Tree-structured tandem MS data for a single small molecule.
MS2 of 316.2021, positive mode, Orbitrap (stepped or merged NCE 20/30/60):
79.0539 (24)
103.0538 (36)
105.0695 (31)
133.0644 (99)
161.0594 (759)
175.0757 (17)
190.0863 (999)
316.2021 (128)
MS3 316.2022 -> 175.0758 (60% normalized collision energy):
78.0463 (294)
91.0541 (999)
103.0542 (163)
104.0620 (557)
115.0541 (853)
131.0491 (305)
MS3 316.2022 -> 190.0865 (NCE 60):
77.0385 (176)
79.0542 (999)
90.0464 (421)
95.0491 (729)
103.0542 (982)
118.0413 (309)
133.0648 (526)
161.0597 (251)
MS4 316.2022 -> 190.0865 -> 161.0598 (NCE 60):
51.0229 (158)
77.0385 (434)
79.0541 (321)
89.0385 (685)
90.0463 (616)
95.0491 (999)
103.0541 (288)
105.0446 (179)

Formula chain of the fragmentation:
C18H26N3O2+ -(C7H15N3)-> C11H11O2+
C18H26N3O2+ -(C7H14N2)-> C11H12NO2+ -(CH3N)-> C10H9O2+
How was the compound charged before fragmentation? [M+H]+. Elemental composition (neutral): C18H25N3O2. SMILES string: COc1ccc(C(=O)N2CC3CCCC3(N)C2)c2c1CNCC2.
